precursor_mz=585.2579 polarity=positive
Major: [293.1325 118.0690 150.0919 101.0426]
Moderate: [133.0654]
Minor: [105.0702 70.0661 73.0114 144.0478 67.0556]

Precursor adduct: [2M+H]+
Determine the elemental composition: C15H20N2O2S
SMILES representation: C1(CNC(=O)NC2COc3ccccc3C2)(SC)CC1
MS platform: Bruker timsTOF Pro 2
Collision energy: 20/40/60 eV combined
CCS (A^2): 240.8
